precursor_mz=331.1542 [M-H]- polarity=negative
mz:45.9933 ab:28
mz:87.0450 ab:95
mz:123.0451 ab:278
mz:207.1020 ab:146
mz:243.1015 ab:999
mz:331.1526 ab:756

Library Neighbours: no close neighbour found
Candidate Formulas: C12H21FN6O4 (+1.9 ppm), C19H24O5 (-2.7 ppm), C23H24S (+4.8 ppm); 20 CHNOPSFCl formulas within 5 ppm
Formula: C19H24O5
Precursor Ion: C19H23O5-
Fragments: 243.1015 C15H15O3-, 207.1020 C12H15O3-, 123.0451 C7H7O2-, 87.0450 C4H7O2-
Class: Benzene and substituted derivatives / Diphenylethers
Smiles: c1(CC(O)C(C)(C)O)c(C)cc(Oc2cc(C)cc(O)c2)cc1O
Instrument: Orbitrap ID-X
Collision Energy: NCE 20%
